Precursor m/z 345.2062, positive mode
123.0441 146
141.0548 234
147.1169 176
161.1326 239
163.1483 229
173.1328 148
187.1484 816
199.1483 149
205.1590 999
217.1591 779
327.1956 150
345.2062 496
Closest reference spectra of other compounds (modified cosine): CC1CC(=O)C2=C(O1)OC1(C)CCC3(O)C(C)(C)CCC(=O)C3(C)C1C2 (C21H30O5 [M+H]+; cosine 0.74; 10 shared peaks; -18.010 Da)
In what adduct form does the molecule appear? [M+H]+
Exact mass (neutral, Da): 344.1988
Which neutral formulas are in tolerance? C21H28O4 (+0.5 ppm), C12H22F2N10 (-2.2 ppm), C15H29N4O3P (+3.5 ppm), C16H28F4O3 (+4.3 ppm), C11H29FN6O3S (-4.8 ppm); 18 CHNOPSFCl formulas within 5 ppm
Neutral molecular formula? C21H28O4
Looking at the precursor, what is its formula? C21H29O4+
Observed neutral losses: H2O (water) to 327.1956
2D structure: CC1CC(=O)C2=C(O1)OC1(C)CCC3C(C)(C)C=CC(=O)C3(C)C1C2
MS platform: Orbitrap ID-X
CE: NCE 30%
